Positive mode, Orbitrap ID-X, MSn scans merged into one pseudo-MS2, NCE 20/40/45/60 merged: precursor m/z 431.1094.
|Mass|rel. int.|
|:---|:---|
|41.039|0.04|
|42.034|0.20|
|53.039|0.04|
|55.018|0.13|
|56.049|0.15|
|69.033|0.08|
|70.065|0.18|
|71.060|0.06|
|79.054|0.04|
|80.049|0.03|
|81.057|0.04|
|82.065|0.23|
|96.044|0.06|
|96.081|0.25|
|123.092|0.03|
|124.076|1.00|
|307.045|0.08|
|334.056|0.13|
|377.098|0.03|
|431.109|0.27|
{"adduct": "[M+H]+", "formula": "C21H17ClF2N4O2", "fragments": "334.056 C16H11ClF2N3O+, 124.076 C7H10NO+, 96.081 C6H10N+, 82.065 C5H8N+, 70.065 C4H8N+, 56.049 C3H6N+, 55.018 C3H3O+, 42.034 C2H4N+", "smiles": "C=CC(=O)N1CCN(c2ncnc3c(F)c(-c4c(O)cccc4F)c(Cl)cc23)CC1"}
